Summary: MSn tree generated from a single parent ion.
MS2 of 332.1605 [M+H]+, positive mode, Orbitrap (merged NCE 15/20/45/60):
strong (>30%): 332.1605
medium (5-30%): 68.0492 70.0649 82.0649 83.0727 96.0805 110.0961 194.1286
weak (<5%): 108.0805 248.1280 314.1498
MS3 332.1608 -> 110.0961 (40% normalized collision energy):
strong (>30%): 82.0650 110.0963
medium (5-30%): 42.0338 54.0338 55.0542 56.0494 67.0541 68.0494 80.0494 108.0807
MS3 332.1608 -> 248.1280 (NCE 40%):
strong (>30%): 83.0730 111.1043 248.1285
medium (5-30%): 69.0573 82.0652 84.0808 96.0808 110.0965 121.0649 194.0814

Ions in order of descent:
C17H22N3O4+ -(C10H10N2O4)-> C7H12N+
C17H22N3O4+ -(C3H4N2O)-> C14H18NO3+
FORMULA	C17H21N3O4
SMILES	Cc1noc(C2CCCN(CCOc3cccc(C(=O)O)c3)C2)n1
